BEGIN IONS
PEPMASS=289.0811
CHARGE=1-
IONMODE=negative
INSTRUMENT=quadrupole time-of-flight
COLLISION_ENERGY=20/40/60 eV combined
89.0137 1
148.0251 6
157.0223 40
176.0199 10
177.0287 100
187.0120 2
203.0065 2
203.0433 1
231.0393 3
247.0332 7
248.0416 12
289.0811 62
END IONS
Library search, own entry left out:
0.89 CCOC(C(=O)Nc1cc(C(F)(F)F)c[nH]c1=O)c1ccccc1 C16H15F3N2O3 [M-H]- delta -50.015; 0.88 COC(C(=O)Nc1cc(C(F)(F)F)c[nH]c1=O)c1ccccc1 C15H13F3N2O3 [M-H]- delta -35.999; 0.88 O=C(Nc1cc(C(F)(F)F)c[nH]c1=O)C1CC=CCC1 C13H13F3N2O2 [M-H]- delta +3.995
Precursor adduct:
[M-H]-
Predicted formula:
C12H13F3N2O3
What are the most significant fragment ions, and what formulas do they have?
248.0416 C9H7F3N2O3-; 247.0332 C9H6F3N2O3-; 177.0287 C6H4F3N2O-; 176.0199 C6H3F3N2O-; 157.0223 C6H3F2N2O-
Total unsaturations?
6
Substructures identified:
amide, pyridine, trifluoromethyl
Putative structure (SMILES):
FC(F)(F)c1c[nH]c(=O)c(NC(=O)C(C)OCC=C)c1
Structure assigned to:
N-[2-oxo-5-(trifluoromethyl)-1,2-dihydropyridin-3-yl]-2-(prop-2-en-1-yloxy)propanamide
